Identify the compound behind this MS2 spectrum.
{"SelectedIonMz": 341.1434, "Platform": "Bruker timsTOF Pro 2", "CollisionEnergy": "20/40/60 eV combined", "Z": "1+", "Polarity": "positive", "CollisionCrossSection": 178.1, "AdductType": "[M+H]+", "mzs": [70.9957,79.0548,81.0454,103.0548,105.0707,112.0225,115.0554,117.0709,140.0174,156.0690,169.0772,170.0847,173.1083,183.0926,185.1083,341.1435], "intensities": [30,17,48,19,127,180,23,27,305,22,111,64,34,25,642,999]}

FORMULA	C18H20N4OS
GROUPS	amide; benzene ring; imidazole; thiazole
SMILES	Cc1nc(C)c(C(=O)NCc2nccn2CCc2ccccc2)s1
